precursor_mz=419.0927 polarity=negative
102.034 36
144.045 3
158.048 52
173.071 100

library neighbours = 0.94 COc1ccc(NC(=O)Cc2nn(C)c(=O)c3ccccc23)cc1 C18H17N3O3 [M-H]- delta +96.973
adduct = [M-H]-
candidate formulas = C22H17ClN4O3 (+2.5 ppm), C17H17FN6O4S (-3.9 ppm), C16H15F2N8O2P (-5.7 ppm), C16H24N2O7S2 (-6.0 ppm); 256 CHNOPSFCl formulas within 10 ppm
formula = C22H17ClN4O3
fragments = 173.071 C10H9N2O-
smiles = c1(NC(=O)Cc2nn(C)c(=O)c3ccccc23)ccc(Oc2ccncc2)c(Cl)c1
instrument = Bruker timsTOF Pro 2
collision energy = 40 eV
ccs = 217.6
